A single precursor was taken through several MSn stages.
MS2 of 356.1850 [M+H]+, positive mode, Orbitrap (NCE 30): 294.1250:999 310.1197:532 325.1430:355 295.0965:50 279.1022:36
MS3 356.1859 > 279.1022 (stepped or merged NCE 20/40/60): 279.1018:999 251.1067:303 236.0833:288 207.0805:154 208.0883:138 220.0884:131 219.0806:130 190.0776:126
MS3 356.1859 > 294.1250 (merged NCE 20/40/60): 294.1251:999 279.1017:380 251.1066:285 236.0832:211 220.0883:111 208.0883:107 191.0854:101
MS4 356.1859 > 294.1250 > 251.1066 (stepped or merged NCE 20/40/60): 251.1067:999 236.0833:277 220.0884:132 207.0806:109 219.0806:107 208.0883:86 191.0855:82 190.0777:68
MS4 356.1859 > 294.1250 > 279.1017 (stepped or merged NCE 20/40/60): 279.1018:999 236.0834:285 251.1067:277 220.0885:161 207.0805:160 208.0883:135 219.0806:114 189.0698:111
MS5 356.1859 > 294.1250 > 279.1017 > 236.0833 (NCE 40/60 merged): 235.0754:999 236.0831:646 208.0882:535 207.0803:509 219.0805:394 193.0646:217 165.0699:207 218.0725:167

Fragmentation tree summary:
C21H26NO4+ -(C3H11NO)-> C18H15O3+
C21H26NO4+ -(C2H8NO)-> C19H18O3+ -(C2H3O)-> C17H15O2+
C21H26NO4+ -(C2H8NO)-> C19H18O3+ -(CH3)-> C18H15O3+ -(C2H3O)-> C16H12O2+
Formula: C21H25NO4
Class: Alkaloids and derivatives > Aporphines
Smiles: COc1cc2c(cc1OC)-c1c(OC)c(OC)cc3c1C(C2)N(C)CC3
Name: Glaucine
Reported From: Glaucium flavum, Berberis integerrima, Berberis nummularia, Liriodendron tulipifera and others
